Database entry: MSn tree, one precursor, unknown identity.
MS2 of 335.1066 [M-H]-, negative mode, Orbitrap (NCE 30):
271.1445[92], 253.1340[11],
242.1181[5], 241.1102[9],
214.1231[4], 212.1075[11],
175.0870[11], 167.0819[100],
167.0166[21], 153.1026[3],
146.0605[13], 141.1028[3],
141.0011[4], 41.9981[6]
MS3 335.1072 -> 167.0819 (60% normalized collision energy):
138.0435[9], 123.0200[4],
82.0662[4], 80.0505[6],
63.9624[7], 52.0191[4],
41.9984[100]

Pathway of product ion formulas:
C16H19N2O4S- -(C8H8O2S)-> C8H11N2O2-
formula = C16H20N2O4S
smiles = CNC(=O)C1(NC(=O)C2Cc3ccccc3S2(=O)=O)CCCC1
